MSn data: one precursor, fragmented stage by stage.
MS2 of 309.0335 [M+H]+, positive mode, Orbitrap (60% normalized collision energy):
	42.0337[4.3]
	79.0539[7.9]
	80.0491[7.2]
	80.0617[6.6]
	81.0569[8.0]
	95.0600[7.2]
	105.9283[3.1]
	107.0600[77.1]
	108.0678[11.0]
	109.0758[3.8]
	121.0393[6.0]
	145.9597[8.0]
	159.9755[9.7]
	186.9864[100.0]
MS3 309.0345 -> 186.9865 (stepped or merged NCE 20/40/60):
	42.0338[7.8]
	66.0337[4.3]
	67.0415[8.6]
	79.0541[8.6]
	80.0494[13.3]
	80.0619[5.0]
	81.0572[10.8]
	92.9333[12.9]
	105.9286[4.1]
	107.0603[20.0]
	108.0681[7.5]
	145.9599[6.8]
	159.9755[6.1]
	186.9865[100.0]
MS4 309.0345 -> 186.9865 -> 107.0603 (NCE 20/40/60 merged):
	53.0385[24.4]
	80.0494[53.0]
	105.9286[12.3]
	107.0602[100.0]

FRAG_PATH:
C12H14BrN4O+ -(C6H6N2O)-> C6H8BrN2+ -(BrH)-> C6H7N2+
{"formula": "C12H13BrN4O", "name": "2-(4-bromo-3,5-dimethyl-1H-pyrazol-1-yl)-N-(3-pyridinyl)acetamide", "smiles": "Cc1nn(CC(=O)Nc2cccnc2)c(C)c1Br"}
